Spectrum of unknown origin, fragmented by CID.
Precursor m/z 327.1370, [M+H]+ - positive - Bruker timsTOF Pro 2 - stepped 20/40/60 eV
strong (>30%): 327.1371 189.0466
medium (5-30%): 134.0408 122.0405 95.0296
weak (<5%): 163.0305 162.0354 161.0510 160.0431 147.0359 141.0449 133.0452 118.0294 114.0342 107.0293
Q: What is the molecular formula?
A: C16H15FN6O
Q: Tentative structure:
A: Cn1c(NC(=O)c2cnn(-c3ccccc3F)c2)nnc1C1CC1
